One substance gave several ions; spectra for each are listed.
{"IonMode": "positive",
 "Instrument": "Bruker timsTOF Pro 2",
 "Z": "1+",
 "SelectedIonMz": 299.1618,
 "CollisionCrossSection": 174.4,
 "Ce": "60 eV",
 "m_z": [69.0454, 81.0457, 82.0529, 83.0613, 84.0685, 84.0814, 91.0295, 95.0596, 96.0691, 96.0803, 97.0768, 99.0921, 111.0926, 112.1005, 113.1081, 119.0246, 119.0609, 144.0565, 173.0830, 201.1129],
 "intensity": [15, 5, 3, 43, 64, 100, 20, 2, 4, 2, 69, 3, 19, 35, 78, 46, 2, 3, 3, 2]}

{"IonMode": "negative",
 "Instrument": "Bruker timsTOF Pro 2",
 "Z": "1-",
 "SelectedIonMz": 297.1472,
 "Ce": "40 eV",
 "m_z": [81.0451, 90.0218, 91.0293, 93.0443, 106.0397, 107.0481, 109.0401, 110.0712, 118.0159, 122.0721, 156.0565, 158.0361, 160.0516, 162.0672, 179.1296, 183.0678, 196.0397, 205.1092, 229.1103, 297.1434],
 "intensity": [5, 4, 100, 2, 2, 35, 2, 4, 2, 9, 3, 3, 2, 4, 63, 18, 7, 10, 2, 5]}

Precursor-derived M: 298.1545 from 299.1618 as [M+H]+, 298.1545 from 297.1472 as [M-H]-.
1. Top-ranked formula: C15H18N6O
2. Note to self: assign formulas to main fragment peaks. from the [M-H]- precursor, 205.1092 C10H13N4O-, 183.0678 C10H7N4-, 179.1296 C9H15N4-, 122.0721 C6H8N3-, 91.0293 C5H3N2-
3. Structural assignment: CCN1CCN(C(=O)c2cc(C#N)c[nH]2)CC1c1ncc[nH]1
4. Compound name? 5-[4-ethyl-3-(1H-imidazol-2-yl)piperazine-1-carbonyl]-1H-pyrrole-3-carbonitrile
